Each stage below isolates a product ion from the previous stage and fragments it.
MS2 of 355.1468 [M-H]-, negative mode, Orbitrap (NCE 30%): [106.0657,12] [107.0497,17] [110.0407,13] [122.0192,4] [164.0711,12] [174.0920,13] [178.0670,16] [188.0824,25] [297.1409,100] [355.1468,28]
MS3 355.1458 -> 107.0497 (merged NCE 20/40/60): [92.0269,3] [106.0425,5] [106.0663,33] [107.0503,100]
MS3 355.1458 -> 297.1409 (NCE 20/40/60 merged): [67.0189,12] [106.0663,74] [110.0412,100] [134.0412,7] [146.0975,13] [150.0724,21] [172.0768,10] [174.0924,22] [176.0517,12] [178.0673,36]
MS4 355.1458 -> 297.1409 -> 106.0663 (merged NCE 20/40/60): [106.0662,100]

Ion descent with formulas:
C20H20FN2O3- -(C13H13FN2O2)-> C7H7O-
C20H20FN2O3- -(C2H2O2)-> C18H18FN2O- -(C11H10FNO)-> C7H8N-
What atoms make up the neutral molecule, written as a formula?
C20H21FN2O3
Identify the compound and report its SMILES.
Cc1ccc(OCC(=O)NCC2CC(=O)N(c3ccc(F)cc3)C2)cc1
